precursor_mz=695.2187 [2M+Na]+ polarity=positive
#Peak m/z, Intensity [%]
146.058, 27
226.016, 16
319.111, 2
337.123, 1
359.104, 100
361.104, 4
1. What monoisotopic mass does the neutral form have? 336.1144
2. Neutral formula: C16H20N2O4S
3. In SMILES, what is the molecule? O=C(O)C1CC2CCC1N2S(=O)(=O)N1CCc2ccccc2C1
4. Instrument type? Bruker timsTOF Pro 2
5. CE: 60 eV
6. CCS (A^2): 250.5
